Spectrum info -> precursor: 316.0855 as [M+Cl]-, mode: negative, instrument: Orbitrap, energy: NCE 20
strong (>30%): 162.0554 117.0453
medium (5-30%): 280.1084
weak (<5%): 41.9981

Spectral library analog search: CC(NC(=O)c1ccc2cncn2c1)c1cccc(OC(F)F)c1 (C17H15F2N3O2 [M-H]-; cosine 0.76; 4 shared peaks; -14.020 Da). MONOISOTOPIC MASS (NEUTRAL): 281.1164. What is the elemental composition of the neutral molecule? C16H15N3O2. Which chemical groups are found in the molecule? alcohol, nitrile, urea, benzene ring. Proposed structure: N#Cc1ccc(NC(=O)NCC(O)c2ccccc2)cc1.
